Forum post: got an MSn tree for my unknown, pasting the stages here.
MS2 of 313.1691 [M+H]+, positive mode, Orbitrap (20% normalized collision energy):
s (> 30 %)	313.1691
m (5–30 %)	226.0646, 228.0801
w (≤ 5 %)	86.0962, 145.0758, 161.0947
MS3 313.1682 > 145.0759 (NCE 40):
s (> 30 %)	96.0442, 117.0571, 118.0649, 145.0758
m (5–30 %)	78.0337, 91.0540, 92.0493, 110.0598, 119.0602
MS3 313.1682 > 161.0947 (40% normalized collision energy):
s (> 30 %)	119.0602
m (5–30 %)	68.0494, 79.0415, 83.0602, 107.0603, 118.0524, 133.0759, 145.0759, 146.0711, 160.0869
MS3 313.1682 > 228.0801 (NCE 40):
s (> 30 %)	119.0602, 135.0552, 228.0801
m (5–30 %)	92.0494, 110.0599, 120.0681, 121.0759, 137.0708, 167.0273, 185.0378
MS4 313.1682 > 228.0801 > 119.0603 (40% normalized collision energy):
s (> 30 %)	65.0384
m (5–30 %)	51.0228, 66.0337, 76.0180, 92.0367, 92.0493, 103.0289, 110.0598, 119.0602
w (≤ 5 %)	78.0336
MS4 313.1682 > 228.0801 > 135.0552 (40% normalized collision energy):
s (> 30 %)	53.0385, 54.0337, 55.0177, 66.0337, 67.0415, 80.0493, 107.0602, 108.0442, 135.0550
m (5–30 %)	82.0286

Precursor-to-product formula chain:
C14H25N4O2S+ -(C5H16N2O2S)-> C9H9N2+
C14H25N4O2S+ -(C5H14NO2S)-> C9H11N3+
C14H25N4O2S+ -(C5H11N)-> C9H14N3O2S+ -(C2H7NO2S)-> C7H7N2+
{"formula": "C14H24N4O2S", "smiles": "CCNS(=O)(=O)c1cccnc1N1CCN(C(C)C)CC1"}
